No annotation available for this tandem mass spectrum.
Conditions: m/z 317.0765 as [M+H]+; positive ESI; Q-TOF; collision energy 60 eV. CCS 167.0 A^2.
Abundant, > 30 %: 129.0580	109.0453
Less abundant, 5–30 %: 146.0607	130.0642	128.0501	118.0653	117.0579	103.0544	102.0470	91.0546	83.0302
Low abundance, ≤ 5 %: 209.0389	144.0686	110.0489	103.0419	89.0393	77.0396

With [M+H]+ as the ion type, we get M = 317.0765 - 1.0073 = 316.0692.
formula_candidates=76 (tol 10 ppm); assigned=C16H13FN2O2S; error=+3.3 ppm; rdbe=11
How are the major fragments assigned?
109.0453 C7H6F+, loss of C9H8N2O2S; fluorobenzyl
91.0546 C7H7+, loss of C9H7FN2O2S; benzyl/tropylium
Fragment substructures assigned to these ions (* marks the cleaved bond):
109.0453 *Cc1ccc(F)cc1
91.0546 *Cc1ccc(*)cc1
So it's O=S(=O)(NCc1ccc(F)cc1)c1cccc2cnccc12, which fits C16H13FN2O2S.
